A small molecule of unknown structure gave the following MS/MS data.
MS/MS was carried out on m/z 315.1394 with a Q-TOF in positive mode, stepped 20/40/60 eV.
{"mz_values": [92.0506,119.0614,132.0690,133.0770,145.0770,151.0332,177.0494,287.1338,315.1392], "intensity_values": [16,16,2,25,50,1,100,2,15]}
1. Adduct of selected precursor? [M+H]+
2. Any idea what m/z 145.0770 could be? C9H9N2+
3. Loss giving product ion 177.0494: C6H10N4
4. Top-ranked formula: C15H18N6S
5. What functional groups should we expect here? thioether, pyridine, imidazole
6. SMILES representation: Cc1cccn2cc(CSc3nnnn3C3CCCC3)nc12
